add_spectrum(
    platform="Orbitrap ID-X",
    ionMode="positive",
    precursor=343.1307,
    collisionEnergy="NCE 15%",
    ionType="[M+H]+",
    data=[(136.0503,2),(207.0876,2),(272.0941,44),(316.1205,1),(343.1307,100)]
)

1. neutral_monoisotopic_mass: 342.1241
2. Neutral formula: C16H15FN6O2
3. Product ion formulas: 272.0941 C13H11FN5O+
4. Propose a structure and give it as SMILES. n1oc(-c2cncnc2N(C)CC(=O)NC)nc1-c1ccccc1F
